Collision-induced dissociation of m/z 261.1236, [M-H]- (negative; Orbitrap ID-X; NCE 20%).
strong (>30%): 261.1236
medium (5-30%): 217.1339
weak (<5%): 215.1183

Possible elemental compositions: C8H19N6O2P (+0.6 ppm), C7H15FN8O2 (+2.6 ppm), C14H18N2O3 (-3.3 ppm), C14H21ClF2 (+3.4 ppm); 7 CHNOPSFCl formulas within 5 ppm
Give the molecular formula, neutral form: C14H18N2O3
Deduce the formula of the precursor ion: C14H17N2O3-
Which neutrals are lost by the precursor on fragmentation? CO2 (carbon dioxide) to 217.1339
Contained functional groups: carboxylic acid; amide; pyridine; piperidine
Predicted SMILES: O=C(O)CCC1CCCN(C(=O)c2cccnc2)C1
Identify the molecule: 3-[1-(pyridine-3-carbonyl)piperidin-3-yl]propanoic acid
